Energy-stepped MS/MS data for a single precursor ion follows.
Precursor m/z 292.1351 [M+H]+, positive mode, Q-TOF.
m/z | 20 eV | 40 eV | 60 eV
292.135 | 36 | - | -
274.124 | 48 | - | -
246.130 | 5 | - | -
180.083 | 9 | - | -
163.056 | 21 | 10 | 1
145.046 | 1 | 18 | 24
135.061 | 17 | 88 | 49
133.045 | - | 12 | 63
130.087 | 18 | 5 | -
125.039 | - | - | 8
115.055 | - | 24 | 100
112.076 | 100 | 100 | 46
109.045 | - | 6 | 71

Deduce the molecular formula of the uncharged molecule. C16H18FNO3
Predicted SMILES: O=C(CC=Cc1ccc(F)cc1)NC1CCC(C(=O)O)C1
